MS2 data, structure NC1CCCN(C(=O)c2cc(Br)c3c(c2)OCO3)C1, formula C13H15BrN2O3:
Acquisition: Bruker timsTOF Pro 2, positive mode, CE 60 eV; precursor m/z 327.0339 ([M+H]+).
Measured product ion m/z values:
ions = [(92.934, 3), (116.934, 13), (142.949, 100), (168.928, 4), (198.940, 65), (226.934, 38)]
